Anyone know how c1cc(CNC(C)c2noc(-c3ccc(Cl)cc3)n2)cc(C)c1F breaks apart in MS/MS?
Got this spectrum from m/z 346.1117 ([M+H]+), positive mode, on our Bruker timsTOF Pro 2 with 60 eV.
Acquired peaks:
major (>30%): 123.0609 | moderate (5-30%): 77.0386 97.0448 103.0544 | minor (<5%): 102.0460 121.0449
CCS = 188.2
